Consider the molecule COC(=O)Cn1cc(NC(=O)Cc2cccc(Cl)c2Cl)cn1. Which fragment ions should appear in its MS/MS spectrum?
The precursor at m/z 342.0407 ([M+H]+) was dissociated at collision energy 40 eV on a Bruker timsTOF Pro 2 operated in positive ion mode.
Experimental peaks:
158.977/100% = C7H5Cl2+
282.020/20% = C12H10Cl2N3O+
96.056/11% = C4H6N3+
219.033/9%
255.009/3%
252.994/3% = C11H7Cl2N2O+
69.046/3% = C3H5N2+
Ion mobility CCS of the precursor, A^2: 179.6
